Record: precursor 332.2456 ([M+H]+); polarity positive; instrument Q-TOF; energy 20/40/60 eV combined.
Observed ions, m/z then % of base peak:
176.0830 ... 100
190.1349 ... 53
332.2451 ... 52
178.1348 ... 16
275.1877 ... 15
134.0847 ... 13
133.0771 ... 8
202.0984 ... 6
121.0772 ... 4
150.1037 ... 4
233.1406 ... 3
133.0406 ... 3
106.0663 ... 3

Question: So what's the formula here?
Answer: C18H29N5O
Question: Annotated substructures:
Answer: tertiary amine; aniline nitrogen; urea; pyridine; piperazine
Question: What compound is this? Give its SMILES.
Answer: CN1CCN(c2ccc(CNC(=O)NC3CCCCC3)cn2)CC1
Question: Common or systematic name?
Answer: 1-cyclohexyl-3-{[6-(4-methylpiperazin-1-yl)pyridin-3-yl]methyl}urea
